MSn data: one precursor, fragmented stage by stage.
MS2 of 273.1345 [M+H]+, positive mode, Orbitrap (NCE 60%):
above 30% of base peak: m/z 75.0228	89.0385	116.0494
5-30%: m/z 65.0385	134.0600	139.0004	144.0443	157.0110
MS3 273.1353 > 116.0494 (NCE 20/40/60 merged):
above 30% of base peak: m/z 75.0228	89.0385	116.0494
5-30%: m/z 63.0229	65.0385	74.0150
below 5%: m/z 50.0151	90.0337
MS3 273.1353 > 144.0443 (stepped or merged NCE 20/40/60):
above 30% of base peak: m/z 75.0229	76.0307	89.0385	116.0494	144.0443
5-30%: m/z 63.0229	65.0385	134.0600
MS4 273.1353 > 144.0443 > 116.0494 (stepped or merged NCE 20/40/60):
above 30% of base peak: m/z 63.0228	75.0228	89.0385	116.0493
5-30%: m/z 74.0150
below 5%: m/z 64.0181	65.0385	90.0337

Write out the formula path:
C14H17N4O2+ -(C6H11N3O2)-> C8H6N+
C14H17N4O2+ -(C5H11N3O)-> C9H6NO+ -(CO)-> C8H6N+
Candidate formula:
C14H16N4O2
What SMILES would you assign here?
COC1CCN(C(=O)c2cccc(-n3ccnn3)c2)C1
